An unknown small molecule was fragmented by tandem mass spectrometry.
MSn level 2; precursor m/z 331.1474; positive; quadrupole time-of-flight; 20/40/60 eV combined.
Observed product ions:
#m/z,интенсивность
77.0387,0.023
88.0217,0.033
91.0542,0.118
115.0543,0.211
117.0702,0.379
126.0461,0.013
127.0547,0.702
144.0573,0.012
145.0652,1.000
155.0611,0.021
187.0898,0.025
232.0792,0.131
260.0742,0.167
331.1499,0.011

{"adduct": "[M+H]+", "neutral_mass": "330.1402", "diagnostic_ions": "91.0542 = benzyl/tropylium, 77.0387 = phenyl", "formula": "C18H22N2O2S", "rdbe": "9", "groups": "amide; thioether; benzene ring", "smiles": "O=C(NCC1CC1)C1CSCN1C(=O)C1CC1c1ccccc1"}
